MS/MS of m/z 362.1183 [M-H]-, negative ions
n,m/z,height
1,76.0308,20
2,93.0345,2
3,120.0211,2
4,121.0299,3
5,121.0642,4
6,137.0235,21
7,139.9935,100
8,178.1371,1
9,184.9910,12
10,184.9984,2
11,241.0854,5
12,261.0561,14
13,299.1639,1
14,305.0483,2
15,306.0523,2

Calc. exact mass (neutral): 363.1253
Possible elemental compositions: C17H21N3O4S (+0.8 ppm), C9H26ClN7O2S2 (-6.1 ppm), C10H26N3O7PS (+7.3 ppm); 92 CHNOPSFCl formulas within 10 ppm
Give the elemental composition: C17H21N3O4S
Q: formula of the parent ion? C17H20N3O4S-
Present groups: carboxylic acid; sulfonamide; benzene ring; pyrazole
So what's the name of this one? 4-{[1-(butan-2-yl)-5-cyclopropyl-1H-pyrazol-4-yl]sulfamoyl}benzoic acid
Propose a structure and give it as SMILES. CCC(C)n1ncc(NS(=O)(=O)c2ccc(C(=O)O)cc2)c1C1CC1
MS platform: Bruker timsTOF Pro 2
Collision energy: 40 eV
CCS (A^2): 198.1
